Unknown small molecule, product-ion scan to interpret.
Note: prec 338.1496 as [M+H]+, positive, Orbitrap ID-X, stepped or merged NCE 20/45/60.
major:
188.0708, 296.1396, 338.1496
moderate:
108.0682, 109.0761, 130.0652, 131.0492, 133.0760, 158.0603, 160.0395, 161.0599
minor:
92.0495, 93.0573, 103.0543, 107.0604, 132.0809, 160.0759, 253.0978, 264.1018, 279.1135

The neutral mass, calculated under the [M+H]+ assumption, is 338.1496 - 1.0073 = 337.1423 Da.
The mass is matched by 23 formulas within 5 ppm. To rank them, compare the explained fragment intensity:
C19H19N3O3 -0.9 ppm, 100%
C13H20N7O2P +2.1 ppm, 100%
C12H16FN9O2 +3.6 ppm, 99%
C14H20ClN7O +1.6 ppm, 88%
C10H21FN7O3P -1.3 ppm, 87%
Candidate C19H19N3O3 preferred (-0.9 ppm, RDBE 12); candidates such as C13H20N7O2P achieve the same coverage only with more heteroatom kinds.
Main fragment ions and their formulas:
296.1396 C17H18N3O2+, loss of ketene (C2H2O)
188.0708 C11H10NO2+, loss of C8H10N2O
161.0599 C10H9O2+, loss of C9H11N3O
158.0603 C10H8NO+, loss of C9H12N2O2
131.0492 C9H7O+, loss of C10H13N3O2
130.0652 C9H8N+, loss of C10H12N2O3
108.0682 C6H8N2+, loss of C13H12NO3
Substructures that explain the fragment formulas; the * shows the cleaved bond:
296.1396 *N1N=C(c2ccc(N)cc2)c2cc3c(cc2CC1C)OCO3
161.0599 *c1cc2c(cc1CC(*)C)OCO2
Which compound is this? Talampanel, C19H19N3O3, SMILES CC(=O)N1N=C(c2ccc(N)cc2)c2cc3c(cc2CC1C)OCO3.
